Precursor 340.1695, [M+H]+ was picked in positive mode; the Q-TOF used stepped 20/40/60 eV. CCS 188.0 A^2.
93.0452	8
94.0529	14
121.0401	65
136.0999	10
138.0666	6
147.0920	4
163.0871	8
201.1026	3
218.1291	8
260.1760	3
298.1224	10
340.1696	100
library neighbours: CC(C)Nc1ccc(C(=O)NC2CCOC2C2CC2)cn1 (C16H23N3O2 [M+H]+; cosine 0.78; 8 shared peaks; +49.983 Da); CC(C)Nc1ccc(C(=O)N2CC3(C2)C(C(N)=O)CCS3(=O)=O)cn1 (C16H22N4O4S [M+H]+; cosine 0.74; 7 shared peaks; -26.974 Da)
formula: C16H25N3O3S
precursor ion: C16H26N3O3S+
smiles: CC(C)Nc1ccc(C(=O)NC2CCCCC2S(C)(=O)=O)cn1
